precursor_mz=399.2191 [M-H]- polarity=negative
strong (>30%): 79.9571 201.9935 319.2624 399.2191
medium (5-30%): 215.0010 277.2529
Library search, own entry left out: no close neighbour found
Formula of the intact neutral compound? C21H36O5S
Deduce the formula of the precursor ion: C21H35O5S-
Label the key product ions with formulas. 319.2624 C21H35O2-; 201.9935 C7H6O5S-; 79.9571 O3S-
Assigned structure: CC(C)CCCCCCCCCCCCc1cc(O)cc(OS(=O)(=O)O)c1
Proper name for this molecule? Panosialin wA
Which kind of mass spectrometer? Orbitrap ID-X
CE: NCE 60%
